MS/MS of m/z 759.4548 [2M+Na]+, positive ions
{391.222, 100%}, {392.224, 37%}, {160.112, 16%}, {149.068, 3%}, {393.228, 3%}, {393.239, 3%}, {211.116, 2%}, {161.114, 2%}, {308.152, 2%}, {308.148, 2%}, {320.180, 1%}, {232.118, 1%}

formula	C20H28N6O
fragments	391.222 C20H28N6NaO+, 160.112 C11H14N+
groups	amide; secondary amine; aniline nitrogen; benzene ring; piperidine; pyrrolidine
smiles	CN(Cc1ccccc1N1CCCC1)C(=O)c1cn(C2CCNCC2)nn1
instrument	Bruker timsTOF Pro 2
collision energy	60 eV
ccs	295.1
